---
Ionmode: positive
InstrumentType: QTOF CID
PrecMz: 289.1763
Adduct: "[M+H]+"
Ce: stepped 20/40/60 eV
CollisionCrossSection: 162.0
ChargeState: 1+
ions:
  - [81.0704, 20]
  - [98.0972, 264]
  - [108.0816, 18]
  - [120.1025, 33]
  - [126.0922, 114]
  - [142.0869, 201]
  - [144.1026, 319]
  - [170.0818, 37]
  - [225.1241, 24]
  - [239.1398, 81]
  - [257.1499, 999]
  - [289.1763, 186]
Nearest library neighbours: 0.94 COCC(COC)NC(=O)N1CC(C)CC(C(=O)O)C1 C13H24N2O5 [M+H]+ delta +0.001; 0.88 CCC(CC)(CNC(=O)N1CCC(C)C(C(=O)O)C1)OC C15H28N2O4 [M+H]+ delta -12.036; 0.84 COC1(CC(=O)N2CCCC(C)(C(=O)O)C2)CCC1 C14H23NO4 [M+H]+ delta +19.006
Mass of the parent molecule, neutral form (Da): 288.1685
Molecular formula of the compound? C13H24N2O5
Peak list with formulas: 257.1499 C12H21N2O4+, 239.1398 C12H19N2O3+, 170.0818 C8H12NO3+, 144.1026 C7H14NO2+, 142.0869 C7H12NO2+, 126.0922 C7H12NO+, 120.1025 C5H14NO2+, 98.0972 C6H12N+
Output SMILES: COCC(COC)NC(=O)N1CCC(C)C(C(=O)O)C1
